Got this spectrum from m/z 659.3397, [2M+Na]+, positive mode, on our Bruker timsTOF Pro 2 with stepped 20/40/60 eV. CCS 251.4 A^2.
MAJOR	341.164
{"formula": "C18H23FN2O2"}
